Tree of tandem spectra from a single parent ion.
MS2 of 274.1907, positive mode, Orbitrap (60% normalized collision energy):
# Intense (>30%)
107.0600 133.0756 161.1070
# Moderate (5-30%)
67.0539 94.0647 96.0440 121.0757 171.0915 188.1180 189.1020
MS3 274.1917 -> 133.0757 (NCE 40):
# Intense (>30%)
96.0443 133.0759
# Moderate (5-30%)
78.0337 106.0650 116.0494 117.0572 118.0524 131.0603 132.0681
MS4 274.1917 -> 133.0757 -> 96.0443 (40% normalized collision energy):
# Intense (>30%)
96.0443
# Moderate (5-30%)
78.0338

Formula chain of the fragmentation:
C16H24N3O+ -(C8H15NO)-> C8H9N2+
How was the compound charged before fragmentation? [M+H]+. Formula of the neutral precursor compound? C16H23N3O. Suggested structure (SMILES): O=C(NC1CCCC1)C1CCCN(c2ccccn2)C1.
